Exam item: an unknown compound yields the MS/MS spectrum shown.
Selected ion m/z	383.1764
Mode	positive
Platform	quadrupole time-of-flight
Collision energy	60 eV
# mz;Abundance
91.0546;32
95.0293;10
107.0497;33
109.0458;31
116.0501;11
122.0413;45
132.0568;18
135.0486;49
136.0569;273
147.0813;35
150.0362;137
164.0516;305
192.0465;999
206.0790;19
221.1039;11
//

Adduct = [M+H]+
Formula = C22H23FN2O3
Smiles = CCOc1ccc(C2CCCN2C(=O)c2cc3c(cc2F)NC(=O)CC3)cc1
Name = 6-[2-(4-ethoxyphenyl)pyrrolidine-1-carbonyl]-7-fluoro-1,2,3,4-tetrahydroquinolin-2-one
